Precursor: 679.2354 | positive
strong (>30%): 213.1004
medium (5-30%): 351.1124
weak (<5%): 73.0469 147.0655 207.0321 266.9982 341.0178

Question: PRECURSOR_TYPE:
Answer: [2M+Na]+
Question: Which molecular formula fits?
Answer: C18H17FN2O3
Question: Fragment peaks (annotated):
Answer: 213.1004 C11H14N2NaO+
Question: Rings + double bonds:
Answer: 11
Question: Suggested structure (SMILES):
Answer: c12cccc(=O)n1CC1CC2CN(C(=O)c2ccc(F)cc2O)C1
Question: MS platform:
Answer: Bruker timsTOF Pro 2
Question: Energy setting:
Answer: 60 eV
Question: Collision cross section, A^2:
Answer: 240.8
